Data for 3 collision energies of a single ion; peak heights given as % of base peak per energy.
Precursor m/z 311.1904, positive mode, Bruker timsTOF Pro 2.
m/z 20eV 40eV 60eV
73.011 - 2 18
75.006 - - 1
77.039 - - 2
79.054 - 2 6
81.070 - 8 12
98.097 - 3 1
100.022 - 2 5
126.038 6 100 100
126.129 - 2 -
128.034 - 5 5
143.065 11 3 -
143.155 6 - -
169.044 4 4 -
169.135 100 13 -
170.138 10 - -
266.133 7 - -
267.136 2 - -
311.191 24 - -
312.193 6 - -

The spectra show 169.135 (C9H17N2O+) as the strongest signal at low energy, with 126.038 (C6H8NS+) taking its place at high energy.
1. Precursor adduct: [M+H]+
2. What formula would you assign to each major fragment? 169.135 C9H17N2O+; 143.065 C6H11N2S+; 126.038 C6H8NS+; 81.070 C6H9+
3. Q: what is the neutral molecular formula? C15H26N4OS
4. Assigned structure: Cc1csc(C(C)NC(=O)NCC2(N(C)C)CCCC2)n1
